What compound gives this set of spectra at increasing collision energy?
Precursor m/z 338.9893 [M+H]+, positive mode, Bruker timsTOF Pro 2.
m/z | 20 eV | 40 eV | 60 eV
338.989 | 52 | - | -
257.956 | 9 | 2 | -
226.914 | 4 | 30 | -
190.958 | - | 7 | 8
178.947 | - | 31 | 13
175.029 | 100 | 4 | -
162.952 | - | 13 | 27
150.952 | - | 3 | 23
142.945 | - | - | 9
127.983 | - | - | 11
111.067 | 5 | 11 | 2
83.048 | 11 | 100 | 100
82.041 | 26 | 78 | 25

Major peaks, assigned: 226.914 C6H2Cl2FO2S+, 175.029 C4H7N4O2S+, 162.952 C6H2Cl2F+, 127.983 C6H2ClF+, 111.067 C4H7N4+. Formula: C10H9Cl2FN4O2S. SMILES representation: CN(Cc1nnc[nH]1)S(=O)(=O)c1c(Cl)cc(F)cc1Cl.
